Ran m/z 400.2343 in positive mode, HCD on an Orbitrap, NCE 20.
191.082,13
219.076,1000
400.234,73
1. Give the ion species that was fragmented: [M+H]+
2. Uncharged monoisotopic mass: 399.2270
3. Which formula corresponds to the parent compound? C21H29N5O3
4. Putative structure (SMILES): Cc1nn(C)c(C)c1CCCN(C)C(=O)COc1ccc(NC(=O)C2CC2)cn1
5. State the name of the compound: N-[6-({METHYL[3-(1,3,5-TRIMETHYL-1H-PYRAZOL-4-YL)PROPYL]CARBAMOYL}METHOXY)PYRIDIN-3-YL]CYCLOPROPANECARBOXAMIDE
